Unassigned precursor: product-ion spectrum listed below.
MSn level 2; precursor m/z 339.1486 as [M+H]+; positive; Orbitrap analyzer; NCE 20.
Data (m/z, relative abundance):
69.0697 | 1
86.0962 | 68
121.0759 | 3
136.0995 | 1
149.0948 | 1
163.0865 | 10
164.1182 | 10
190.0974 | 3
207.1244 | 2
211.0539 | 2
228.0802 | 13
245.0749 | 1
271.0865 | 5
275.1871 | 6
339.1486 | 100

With [M+H]+ as the ion type, we get M = 339.1486 - 1.0073 = 338.1413.
The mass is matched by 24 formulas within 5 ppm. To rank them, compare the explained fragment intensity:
C15H22N4O3S +0.2 ppm, 100%
C13H16F2N8O -0.6 ppm, 94%
C9H23N8O2PS +3.2 ppm, 91%
C15H20ClFN6 -2.6 ppm, 83%
Peak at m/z 275.1871: consistent with C15H23N4O+ from C15H22N4O3S, impossible for C13H16F2N8O.
Top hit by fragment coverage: C15H22N4O3S [+0.2 ppm, RDBE 7]
Explained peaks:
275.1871 C15H23N4O+, loss of sulfur dioxide (O2S)
271.0865 C10H15N4O3S+, loss of C5H8
228.0802 C9H14N3O2S+, loss of C6H9NO
164.1182 C9H14N3+, loss of C6H9NO3S
163.0865 C9H11N2O+, loss of C6H12N2O2S
86.0962 C5H12N+, loss of C10H11N3O3S
Assigned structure Cc1cc2c(cc1NC(=O)NC1CCCC1)N(C)S(=O)(=O)N2C; molecular formula C15H22N4O3S.
